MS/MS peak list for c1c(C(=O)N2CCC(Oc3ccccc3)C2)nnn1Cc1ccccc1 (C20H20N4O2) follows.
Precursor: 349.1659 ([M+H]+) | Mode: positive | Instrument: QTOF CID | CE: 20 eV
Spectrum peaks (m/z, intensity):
strong (>30%): 91.0543 158.0606 160.0763 162.0556 190.0868 321.1589 349.1664
medium (5-30%): 70.0650 119.0496 147.0809 164.1077 172.1125 173.0602 200.1307 216.1020 252.1026
